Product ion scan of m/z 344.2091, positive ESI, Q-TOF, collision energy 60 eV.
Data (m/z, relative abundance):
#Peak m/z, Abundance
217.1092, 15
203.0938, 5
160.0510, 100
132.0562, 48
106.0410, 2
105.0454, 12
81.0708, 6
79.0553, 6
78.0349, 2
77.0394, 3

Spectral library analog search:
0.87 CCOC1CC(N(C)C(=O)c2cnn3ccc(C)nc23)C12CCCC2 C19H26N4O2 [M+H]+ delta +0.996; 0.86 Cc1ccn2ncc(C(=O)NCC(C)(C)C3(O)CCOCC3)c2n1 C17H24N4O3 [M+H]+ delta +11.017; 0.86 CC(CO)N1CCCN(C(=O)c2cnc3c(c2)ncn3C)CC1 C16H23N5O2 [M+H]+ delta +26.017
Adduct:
[M+H]+
So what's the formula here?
C18H25N5O2
Give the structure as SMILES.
Cc1[nH]nc2ncc(C(=O)N3CCN(C)C4(CCOCC4)CC3)cc12
Identified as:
7-methyl-10-{3-methyl-2H-pyrazolo[3,4-b]pyridine-5-carbonyl}-3-oxa-7,10-diazaspiro[5.6]dodecane
